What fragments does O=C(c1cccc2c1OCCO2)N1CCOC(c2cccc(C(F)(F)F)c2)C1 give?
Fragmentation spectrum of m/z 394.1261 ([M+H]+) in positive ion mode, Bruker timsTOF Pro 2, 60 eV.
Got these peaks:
77.039:73[C6H5+] 79.055:70[C6H7+] 93.034:24[C6H5O+] 107.013:519[C6H3O2+] 107.050:139 121.029:57 135.045:105 137.024:60 163.040:999 165.070:25[C10H10FO+]
